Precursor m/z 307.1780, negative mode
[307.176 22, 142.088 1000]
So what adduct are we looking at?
[M-H]-
How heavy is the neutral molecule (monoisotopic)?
308.1848
Assigned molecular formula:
C15H24N4O3
Present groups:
carboxylic acid; urea; piperidine; pyrazole
Proposed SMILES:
CCc1nn(C)cc1CNC(=O)N1CC(C)CC(C(=O)O)C1
Instrument:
Bruker timsTOF Pro 2
Which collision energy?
stepped 20/40/60 eV
Collision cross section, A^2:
173.7
